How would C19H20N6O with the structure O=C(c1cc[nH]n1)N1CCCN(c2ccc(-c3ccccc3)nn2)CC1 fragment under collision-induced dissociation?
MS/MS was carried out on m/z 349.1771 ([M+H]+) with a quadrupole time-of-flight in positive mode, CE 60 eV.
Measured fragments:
77.039 | 10% <C6H5+>; 94.041 | 8% <C4H4N3+>; 95.024 | 100% <C4H3N2O+>; 130.066 | 8%; 144.073 | 5%; 155.061 | 28% <C10H7N2+>; 157.077 | 21% <C10H9N2+>; 172.088 | 12% <C10H10N3+>; 184.088 | 94% <C11H10N3+>; 196.088 | 7% <C12H10N3+>; 198.103 | 32% <C12H12N3+>; 210.104 | 7% <C13H12N3+>; 212.120 | 58% <C13H14N3+>
CCS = 180.7
